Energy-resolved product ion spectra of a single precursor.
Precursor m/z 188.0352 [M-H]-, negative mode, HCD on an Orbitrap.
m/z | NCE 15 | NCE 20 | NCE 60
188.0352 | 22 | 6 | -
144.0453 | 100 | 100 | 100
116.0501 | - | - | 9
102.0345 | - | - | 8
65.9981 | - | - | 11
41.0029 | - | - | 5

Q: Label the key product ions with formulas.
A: 144.0453 C9H6NO-
Q: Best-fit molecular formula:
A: C10H7NO3
Q: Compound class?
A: Quinolines and derivatives / Quinoline carboxylic acids
Q: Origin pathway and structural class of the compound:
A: Alkaloids > Anthranilic acid alkaloids > Acridone alkaloids
Q: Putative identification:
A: kynurenic acid
Q: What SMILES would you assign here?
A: c12ccccc1c(=O)cc(C(=O)O)[nH]2
Q: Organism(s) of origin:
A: Homo sapiens, Ephedra pachyclada, Ephedra transitoria, Ephedra nevadensis and 10 more
